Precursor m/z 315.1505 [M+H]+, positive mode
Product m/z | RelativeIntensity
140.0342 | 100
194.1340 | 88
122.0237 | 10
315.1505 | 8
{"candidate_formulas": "C12H27ClN2O3S (+0.4 ppm), C18H19FN2O2 (+0.5 ppm), C15H20F2N2O3 (-3.1 ppm), C10H26N4O3S2 (-4.5 ppm); 20 CHNOPSFCl formulas within 5 ppm", "formula": "C18H19FN2O2", "fragments": "194.1340 C12H17FN+, 122.0237 C6H4NO2+", "smiles": "O=C(c1ccc[nH]c1=O)N1CCC(Cc2ccc(F)cc2)CC1", "instrument": "Orbitrap ID-X", "collision_energy": "30% (normalized)"}
